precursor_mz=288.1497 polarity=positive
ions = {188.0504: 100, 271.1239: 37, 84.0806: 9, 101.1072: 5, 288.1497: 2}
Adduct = [M+H]+
Candidate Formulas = C19H17N3 (+0.6 ppm), C8H22FN5O3S (-1.1 ppm), C16H18FN3O (-3.4 ppm), C9H23FN3O4P (+4.9 ppm); 9 CHNOPSFCl formulas within 5 ppm
Formula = C16H18FN3O
Groups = amide, primary amine, benzene ring, aryl fluoride
Smiles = NC(CNC(=O)c1c[nH]cc1-c1ccc(F)cc1)C1CC1
Instrument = Orbitrap ID-X
Collision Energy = NCE 20
